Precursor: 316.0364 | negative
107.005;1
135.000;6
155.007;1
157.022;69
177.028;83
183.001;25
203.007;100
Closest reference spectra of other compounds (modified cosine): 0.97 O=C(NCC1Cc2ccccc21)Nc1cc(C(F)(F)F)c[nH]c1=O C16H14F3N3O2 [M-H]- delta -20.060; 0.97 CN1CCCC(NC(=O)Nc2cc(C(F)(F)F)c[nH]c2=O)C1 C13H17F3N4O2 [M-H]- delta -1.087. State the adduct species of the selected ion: [M-H]-. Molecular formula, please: C12H10F3N3O2S. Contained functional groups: urea, pyridine, thiophene, trifluoromethyl. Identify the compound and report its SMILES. O=C(NCc1ccsc1)Nc1cc(C(F)(F)F)c[nH]c1=O. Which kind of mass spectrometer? Bruker timsTOF Pro 2. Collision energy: 40 eV. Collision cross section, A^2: 242.1.
